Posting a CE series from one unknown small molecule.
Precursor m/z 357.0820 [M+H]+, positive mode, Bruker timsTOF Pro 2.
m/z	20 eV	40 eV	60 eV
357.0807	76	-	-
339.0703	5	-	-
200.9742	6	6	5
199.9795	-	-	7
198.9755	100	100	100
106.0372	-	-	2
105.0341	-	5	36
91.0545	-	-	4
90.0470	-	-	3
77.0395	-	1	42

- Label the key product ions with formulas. 198.9755 C8H8BrO+; 105.0341 C7H5O+; 77.0395 C6H5+
- Composition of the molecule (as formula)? C15H21BrN2O3
- Which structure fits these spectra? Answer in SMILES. COc1ccc(CN2CCCC(O)(CC(N)=O)C2)cc1Br
